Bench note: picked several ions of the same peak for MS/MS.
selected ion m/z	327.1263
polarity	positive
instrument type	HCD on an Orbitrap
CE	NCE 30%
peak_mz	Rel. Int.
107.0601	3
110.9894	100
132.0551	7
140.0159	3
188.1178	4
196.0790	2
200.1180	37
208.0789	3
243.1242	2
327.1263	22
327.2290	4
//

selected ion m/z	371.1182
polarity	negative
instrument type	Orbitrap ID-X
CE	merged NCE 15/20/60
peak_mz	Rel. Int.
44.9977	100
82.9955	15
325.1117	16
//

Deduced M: 326.1190 from 327.1263 as [M+H]+; 326.1200 from 371.1182 as [M+HCOO]-.
1. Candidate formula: C17H18N4OS
2. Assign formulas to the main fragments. from the [M+HCOO]- precursor, 325.1117 C17H17N4OS-, 82.9955 C4H3S-
3. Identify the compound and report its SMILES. N#Cc1cccnc1N1CCC(CNC(=O)c2cccs2)CC1
